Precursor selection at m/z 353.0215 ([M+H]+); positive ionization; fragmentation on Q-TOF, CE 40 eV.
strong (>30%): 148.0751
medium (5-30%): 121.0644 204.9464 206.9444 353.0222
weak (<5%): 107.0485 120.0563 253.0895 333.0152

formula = C14H11BrF2N4
smiles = c1(Br)ccc(CNc2cnc3[nH]nc(C)c3c2)c(F)c1F
